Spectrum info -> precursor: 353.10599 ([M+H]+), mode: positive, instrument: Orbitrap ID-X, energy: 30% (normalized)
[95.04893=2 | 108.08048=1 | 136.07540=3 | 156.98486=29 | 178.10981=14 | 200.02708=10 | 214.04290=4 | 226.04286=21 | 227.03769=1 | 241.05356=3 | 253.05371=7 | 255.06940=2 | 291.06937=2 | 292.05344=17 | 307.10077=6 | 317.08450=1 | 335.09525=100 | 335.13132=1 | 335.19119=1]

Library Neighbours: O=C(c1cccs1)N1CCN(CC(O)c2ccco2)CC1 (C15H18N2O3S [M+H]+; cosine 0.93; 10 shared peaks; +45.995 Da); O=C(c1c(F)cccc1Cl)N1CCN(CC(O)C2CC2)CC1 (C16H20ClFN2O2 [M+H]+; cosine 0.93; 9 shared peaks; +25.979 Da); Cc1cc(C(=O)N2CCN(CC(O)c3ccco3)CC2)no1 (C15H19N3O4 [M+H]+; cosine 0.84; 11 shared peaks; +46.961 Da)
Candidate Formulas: C12H23F3O4S2 (-0.8 ppm), C17H18ClFN2O3 (-0.8 ppm), C17H20O6S (+1.9 ppm), C18H13F5N2 (-3.3 ppm), C13H19F3N4S2 (-4.6 ppm); 53 CHNOPSFCl formulas within 5 ppm
Formula: C17H18ClFN2O3
Fragments: 335.09525 C17H17ClFN2O2+; 226.04286 C11H10ClFNO+; 156.98486 C7H3ClFO+
Smiles: O=C(c1c(F)cccc1Cl)N1CCN(CC(O)c2ccco2)CC1
